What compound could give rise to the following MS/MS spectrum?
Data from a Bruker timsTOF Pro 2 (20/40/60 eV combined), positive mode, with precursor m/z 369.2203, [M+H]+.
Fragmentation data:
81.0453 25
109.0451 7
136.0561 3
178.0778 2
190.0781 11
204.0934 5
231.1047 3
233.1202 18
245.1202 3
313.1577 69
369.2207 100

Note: [M+H]+ assumed; M = 369.2203 - 1.0073 = 368.2130 Da.
There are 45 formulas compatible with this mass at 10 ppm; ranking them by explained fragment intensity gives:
C20H25FN6 +1.5 ppm, 100%
C13H33N6O2PS +1.9 ppm, 86%
C12H29FN8O2S +3.3 ppm, 67%
No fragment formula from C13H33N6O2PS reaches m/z 109.0451, yet C20H25FN6 explains it as C7H6F+.
C20H25FN6 (+1.5 ppm, RDBE 11) gives the best fit to the product ions.
Peak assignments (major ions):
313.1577 C16H18FN6+, loss of butene (C4H8)
233.1202 C12H14FN4+, loss of C8H12N2
204.0934 C11H11FN3+, loss of C9H15N3
190.0781 C10H9FN3+, loss of C10H17N3
109.0451 C7H6F+, loss of C13H20N6; fluorobenzyl
81.0453 C4H5N2+, loss of C16H21FN4
Substructures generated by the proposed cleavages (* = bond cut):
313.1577 *n1cc(CN2CCn3c(Cc4ccccc4F)nnc3C2)cn1
233.1202 *N1CCn2c(Cc3ccccc3F)nnc2C1
109.0451 *Cc1ccccc1F
81.0453 *Cc1cnn(*)c1
Best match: 1-tert-butyl-4-({3-[(2-fluorophenyl)methyl]-5H,6H,7H,8H-[1,2,4]triazolo[4,3-a]pyrazin-7-yl}methyl)-1H-pyrazole (C20H25FN6), SMILES CC(C)(C)n1cc(CN2CCn3c(Cc4ccccc4F)nnc3C2)cn1
